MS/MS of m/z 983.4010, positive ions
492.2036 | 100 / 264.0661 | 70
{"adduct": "[2M+H]+", "formula": "C29H25N5O3", "precursor_ion": "C58H51N10O6+", "groups": "amide; imide; benzene ring; piperidine", "smiles": "c1cccc2c1C(=O)N(Cc1cccc(C(=O)N3CCC(c4nc(-c5ccccc5)n[nH]4)CC3)c1)C2=O", "instrument": "Bruker timsTOF Pro 2", "collision_energy": "60 eV", "ccs": "288.0"}
